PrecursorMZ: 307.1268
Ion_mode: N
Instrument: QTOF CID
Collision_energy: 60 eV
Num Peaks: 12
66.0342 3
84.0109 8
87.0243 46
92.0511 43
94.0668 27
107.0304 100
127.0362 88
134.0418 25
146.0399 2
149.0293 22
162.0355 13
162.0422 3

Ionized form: [M-H]-. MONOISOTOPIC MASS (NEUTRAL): 308.1336. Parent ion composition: C16H17F2N2O2-. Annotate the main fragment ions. 127.0362 C7H5F2-; 107.0304 C7H4F-; 94.0668 C6H8N-; 92.0511 C6H6N-; 87.0243 C7H3-. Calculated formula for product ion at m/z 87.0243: C7H3-. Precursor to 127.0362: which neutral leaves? C9H12N2O2. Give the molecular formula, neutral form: C16H18F2N2O2. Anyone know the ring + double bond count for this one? 8. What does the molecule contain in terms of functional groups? amide, alcohol, nitrile, benzene ring, aryl fluoride. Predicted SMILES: C1CCCC1(C#N)C(=O)NCC(O)Cc1ccc(F)cc1F.
